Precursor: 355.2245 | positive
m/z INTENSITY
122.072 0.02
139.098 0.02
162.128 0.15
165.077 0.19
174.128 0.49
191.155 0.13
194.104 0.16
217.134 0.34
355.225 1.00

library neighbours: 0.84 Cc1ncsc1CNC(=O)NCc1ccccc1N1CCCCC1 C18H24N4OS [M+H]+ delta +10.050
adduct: [M+H]+
candidate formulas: C19H26N6O (+1.2 ppm), C16H36ClN2O2P (-8.7 ppm), C11H27FN8O4 (+9.3 ppm); 36 CHNOPSFCl formulas within 10 ppm
formula: C19H26N6O
precursor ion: C19H27N6O+
smiles: O=C(NCc1ccccc1N1CCCCC1)NC1CCCn2ncnc21
name: 1-{[2-(piperidin-1-yl)phenyl]methyl}-3-{5H,6H,7H,8H-[1,2,4]triazolo[1,5-a]pyridin-8-yl}urea
instrument: Bruker timsTOF Pro 2
collision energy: 20 eV
ccs: 186.5
